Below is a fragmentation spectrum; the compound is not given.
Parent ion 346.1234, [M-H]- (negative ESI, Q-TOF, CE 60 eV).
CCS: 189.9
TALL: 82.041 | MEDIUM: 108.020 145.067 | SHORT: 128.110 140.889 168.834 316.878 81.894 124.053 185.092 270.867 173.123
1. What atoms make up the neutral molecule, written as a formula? C17H21N3O3S
2. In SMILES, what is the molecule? Cc1cccc(CCC(=O)Nc2ccnn2C2CCS(=O)(=O)C2)c1
3. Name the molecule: N-[1-(1,1-dioxo-1lambda6-thiolan-3-yl)-1H-pyrazol-5-yl]-3-(3-methylphenyl)propanamide
